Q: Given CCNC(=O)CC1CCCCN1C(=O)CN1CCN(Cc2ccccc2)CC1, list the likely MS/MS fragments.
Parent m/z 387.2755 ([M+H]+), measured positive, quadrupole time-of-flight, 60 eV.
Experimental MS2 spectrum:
[91.054:100],
[189.139:13],
[146.097:11],
[70.065:10],
[98.084:9],
[105.070:5],
[97.076:4],
[132.081:3],
[117.070:3],
[160.113:2],
[144.081:2]
